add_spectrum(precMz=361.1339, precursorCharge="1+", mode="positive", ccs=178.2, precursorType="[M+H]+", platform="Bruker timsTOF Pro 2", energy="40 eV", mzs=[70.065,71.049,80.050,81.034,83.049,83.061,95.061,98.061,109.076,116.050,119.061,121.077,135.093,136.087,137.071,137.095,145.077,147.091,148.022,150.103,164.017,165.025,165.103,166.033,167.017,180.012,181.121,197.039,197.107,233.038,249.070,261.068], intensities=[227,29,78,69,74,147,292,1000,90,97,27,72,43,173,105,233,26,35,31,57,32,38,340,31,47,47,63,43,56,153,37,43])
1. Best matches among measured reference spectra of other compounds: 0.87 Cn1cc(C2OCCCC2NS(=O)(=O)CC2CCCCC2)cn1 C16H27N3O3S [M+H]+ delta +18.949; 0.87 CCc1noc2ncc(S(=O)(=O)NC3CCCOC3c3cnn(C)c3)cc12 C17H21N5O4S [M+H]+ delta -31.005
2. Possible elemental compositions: C17H26ClO4P (+2.5 ppm), C17H20N4O3S (+2.8 ppm), C11H22F2N4O5S (-3.5 ppm), C17H23ClF2N2S (+7.7 ppm), C11H25ClN4O5S (+8.9 ppm); 98 CHNOPSFCl formulas within 10 ppm
3. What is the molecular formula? C17H20N4O3S
4. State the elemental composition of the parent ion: C17H21N4O3S+
5. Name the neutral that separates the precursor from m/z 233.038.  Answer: C6H12N2O
6. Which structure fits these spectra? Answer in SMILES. Cc1cccc(S(=O)(=O)NC2CCCOC2c2cnn(C)c2)c1C#N
